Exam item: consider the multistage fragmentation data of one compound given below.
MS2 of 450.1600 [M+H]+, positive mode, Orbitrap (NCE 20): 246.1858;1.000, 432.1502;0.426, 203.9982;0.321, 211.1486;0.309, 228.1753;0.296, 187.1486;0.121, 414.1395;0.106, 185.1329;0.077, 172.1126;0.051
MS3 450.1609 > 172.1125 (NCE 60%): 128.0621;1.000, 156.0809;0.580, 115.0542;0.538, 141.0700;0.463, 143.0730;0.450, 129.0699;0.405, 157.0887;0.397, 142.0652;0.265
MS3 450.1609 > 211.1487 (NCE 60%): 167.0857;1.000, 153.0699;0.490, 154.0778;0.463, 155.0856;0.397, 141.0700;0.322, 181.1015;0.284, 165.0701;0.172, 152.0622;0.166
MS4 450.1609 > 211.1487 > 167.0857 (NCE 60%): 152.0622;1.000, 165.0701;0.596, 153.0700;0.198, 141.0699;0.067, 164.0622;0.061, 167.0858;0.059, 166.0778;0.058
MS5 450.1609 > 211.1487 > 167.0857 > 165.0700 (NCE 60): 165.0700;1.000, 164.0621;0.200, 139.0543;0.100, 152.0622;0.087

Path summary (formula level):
C24H30Cl2NO3+ -(C12H16Cl2O3)-> C12H14N+
C24H30Cl2NO3+ -(C8H11Cl2NO3)-> C16H19+ -(C3H8)-> C13H11+ -(H2)-> C13H9+
- Which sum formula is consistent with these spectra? C24H29Cl2NO3
- What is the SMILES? CC1c2cccc(CCC(C)(C)O)c2CC(CO)N1C(=O)Cc1c(Cl)cccc1Cl
- What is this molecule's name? Mevidalen
